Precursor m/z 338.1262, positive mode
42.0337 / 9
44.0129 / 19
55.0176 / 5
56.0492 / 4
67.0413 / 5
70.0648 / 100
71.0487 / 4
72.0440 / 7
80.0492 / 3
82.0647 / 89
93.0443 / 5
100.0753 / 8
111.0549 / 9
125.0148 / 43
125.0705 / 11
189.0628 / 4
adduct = [M+H]+
neutral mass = 337.1193
candidate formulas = C16H20ClN3O3 (-1.2 ppm), C12H18F3N5OS (+1.5 ppm), C15H12FN9 (-3.1 ppm); 30 CHNOPSFCl formulas within 5 ppm
formula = C16H20ClN3O3
diagnostic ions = 125.0148 = chlorobenzyl
smiles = CC1OC2(CCN(C(=O)NCc3ccccc3Cl)CC2)NC1=O
instrument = Orbitrap ID-X
collision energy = NCE 60
